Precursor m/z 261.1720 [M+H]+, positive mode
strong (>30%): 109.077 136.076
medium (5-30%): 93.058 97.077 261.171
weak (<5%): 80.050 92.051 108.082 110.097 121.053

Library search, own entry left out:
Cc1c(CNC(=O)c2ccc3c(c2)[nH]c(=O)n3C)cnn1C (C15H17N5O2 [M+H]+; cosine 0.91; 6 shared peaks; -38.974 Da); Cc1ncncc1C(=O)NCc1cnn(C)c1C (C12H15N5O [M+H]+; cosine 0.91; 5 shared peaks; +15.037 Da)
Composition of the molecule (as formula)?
C14H20N4O
Assign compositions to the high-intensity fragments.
136.076 C8H10NO+, 109.077 C6H9N2+, 108.082 C7H10N+, 97.077 C5H9N2+, 93.058 C6H7N+, 80.050 C5H6N+
Ring/double-bond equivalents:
7
Best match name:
N-[(1,5-dimethyl-1H-pyrazol-4-yl)methyl]-2-(propan-2-yl)-1H-pyrrole-3-carboxamide
Connectivity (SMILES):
Cc1c(CNC(=O)c2cc[nH]c2C(C)C)cnn1C
Which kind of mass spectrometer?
Bruker timsTOF Pro 2
Energy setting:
20/40/60 eV combined
CCS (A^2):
169.5
